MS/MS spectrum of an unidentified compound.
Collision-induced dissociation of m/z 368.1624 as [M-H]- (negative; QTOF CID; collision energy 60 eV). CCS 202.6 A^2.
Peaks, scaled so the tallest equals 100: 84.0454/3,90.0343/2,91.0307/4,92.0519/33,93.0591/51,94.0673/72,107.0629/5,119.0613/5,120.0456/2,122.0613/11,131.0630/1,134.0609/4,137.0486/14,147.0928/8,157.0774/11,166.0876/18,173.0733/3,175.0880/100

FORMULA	C20H23N3O4
RDBE	11
SMILES	CCOC(=O)c1c(C)[nH]c(C(=O)Nc2cccc(N3CCCC3=O)c2)c1C
